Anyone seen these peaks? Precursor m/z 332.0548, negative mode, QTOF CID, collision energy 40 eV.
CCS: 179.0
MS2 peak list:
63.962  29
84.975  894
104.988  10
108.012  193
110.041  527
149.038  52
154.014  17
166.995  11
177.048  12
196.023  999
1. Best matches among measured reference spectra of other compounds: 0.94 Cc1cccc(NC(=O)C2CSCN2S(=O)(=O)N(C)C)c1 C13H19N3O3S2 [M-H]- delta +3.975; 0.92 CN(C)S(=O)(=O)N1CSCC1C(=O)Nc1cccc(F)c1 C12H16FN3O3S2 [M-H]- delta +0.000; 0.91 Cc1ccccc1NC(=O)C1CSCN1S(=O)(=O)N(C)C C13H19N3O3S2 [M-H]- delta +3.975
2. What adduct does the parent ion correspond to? [M-H]-
3. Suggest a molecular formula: C12H16FN3O3S2
4. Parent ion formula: C12H15FN3O3S2-
5. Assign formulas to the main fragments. 149.038 C4H9N2O2S-; 110.041 C6H5FN-; 108.012 C2H6NO2S-; 84.975 C3HOS-
6. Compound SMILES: S1CC(C(=O)Nc2ccc(F)cc2)N(S(=O)(=O)N(C)C)C1
